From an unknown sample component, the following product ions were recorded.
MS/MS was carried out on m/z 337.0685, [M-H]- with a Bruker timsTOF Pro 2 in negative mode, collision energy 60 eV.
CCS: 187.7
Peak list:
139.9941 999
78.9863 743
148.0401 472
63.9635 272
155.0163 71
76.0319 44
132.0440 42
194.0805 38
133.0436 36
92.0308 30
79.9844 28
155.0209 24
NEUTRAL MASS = 338.0759
PRECURSOR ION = C15H17N2O3S2-
FRAGMENTS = 155.0163 C7H7O2S-; 139.9941 C6H4O2S-; 132.0440 C8H6NO-; 78.9863 CH3O2S-; 76.0319 C6H4-; 63.9635 O2S-
FORMULA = C15H18N2O3S2
RDBE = 8
GROUPS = amide, benzene ring, thiazole
SMILES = CCc1nc(CCNC(=O)c2ccc(S(C)(=O)=O)cc2)cs1
